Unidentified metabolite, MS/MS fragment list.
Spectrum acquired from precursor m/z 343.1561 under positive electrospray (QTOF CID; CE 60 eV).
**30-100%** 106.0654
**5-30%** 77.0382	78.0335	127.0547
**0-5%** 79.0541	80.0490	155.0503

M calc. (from [M+H]+): 343.1561 - 1.0073 = 342.1488 Da
Neutral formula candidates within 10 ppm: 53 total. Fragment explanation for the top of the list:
C18H19FN4O2 -1.1 ppm, 100%
C13H20ClFN8 +1.4 ppm, 100%
C21H18N4O +2.2 ppm, 100%
C19H23N2O2P -2.6 ppm, 100%
Spectrum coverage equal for C21H18N4O and C18H19FN4O2. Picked C21H18N4O, +2.2 ppm, RDBE 15.
Subformula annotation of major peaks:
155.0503 C11H7O+, loss of C10H12N4
127.0547 C10H7+, loss of C11H12N4O
106.0654 C7H8N+, loss of C14H11N3O
78.0335 C5H4N+, loss of C16H15N3O
77.0382 C6H5+, loss of C15H14N4O; phenyl
Explained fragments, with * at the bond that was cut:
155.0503 *C(=O)c1cccc2ccccc12
127.0547 *c1cccc2ccccc12
106.0654 *CCc1ccncc1
78.0335 *c1ccncc1
Hence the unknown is O=C(Nc1ccn(CCc2ccncc2)n1)c1cccc2ccccc12, corresponding to C21H18N4O.
Heads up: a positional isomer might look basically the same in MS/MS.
